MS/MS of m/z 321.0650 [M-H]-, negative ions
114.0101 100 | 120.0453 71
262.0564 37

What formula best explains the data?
C15H15ClN2O4
Best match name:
2-[(4-chloro-1-methyl-1H-pyrrol-2-yl)formamido]-2-(4-methoxyphenyl)acetic acid
Putative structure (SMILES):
COc1ccc(C(NC(=O)c2cc(Cl)cn2C)C(=O)O)cc1
Instrument:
Bruker timsTOF Pro 2
Which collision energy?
40 eV
CCS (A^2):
277.6
